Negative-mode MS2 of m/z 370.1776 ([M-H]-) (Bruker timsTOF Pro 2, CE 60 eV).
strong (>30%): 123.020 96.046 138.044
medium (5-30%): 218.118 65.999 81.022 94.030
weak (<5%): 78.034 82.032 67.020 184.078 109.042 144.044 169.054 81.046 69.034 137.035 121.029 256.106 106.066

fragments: 138.044 C6H6N2O2-; 123.020 C5H3N2O2-; 96.046 C5H6NO-
formula: C20H25N3O4
rdbe: 10
groups: amide; benzene ring; morpholine
smiles: Cc1noc(C)c1C(=O)NCc1ccc(C(=O)N2CC(C)OC(C)C2)cc1
name: N-{[4-(2,6-dimethylmorpholine-4-carbonyl)phenyl]methyl}-3,5-dimethyl-1,2-oxazole-4-carboxamide
